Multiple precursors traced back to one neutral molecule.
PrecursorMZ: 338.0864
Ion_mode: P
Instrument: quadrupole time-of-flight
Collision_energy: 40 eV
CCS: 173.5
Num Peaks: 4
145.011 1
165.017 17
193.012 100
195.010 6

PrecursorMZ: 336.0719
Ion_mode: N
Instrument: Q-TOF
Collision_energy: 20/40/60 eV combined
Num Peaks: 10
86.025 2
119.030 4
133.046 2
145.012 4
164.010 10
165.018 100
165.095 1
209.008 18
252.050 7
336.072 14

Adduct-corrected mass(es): 337.0791 from 338.0864 as [M+H]+, 337.0792 from 336.0719 as [M-H]-.
{"formula": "C16H16FNO4S", "fragments": "from the [M-H]- precursor, 252.050 C12H11FNO2S-; 165.018 C9H6FS-; 164.010 C9H5FS-; 145.012 C9H5S-", "smiles": "c1cc2sc(C(=O)N3CCOC(CC(=O)O)C3)c(C)c2cc1F"}
